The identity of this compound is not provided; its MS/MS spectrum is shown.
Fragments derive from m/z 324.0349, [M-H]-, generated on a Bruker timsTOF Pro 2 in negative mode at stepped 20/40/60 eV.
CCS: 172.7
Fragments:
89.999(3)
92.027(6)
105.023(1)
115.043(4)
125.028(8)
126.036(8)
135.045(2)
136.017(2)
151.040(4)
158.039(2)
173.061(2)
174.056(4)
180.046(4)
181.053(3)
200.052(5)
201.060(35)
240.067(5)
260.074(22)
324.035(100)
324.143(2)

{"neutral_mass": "325.0420", "precursor_ion": "C14H11FNO5S-", "fragments": "126.036 C6H5FNO-", "formula": "C14H12FNO5S", "rdbe": "9", "groups": "ester, phenol, methoxy, aniline nitrogen, sulfonamide, benzene ring, aryl fluoride", "smiles": "COC(=O)c1ccc(S(=O)(=O)Nc2cc(O)cc(F)c2)cc1"}
